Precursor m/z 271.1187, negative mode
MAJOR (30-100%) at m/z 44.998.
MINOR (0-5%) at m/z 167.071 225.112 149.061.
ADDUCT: [M+HCOO]-
NEUTRAL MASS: 226.1205
FORMULA: C12H18O4
NP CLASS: Terpenoids > Meroterpenoids > Miscellaneous meroterpenoids
GROUPS: ketone; alcohol
SMILES: CC(C)(O)C=CC1=CC(=O)C(C)(O)CC1O
NAME: acremine A
INSTRUMENT: Orbitrap ID-X
COLLISION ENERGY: NCE 20%
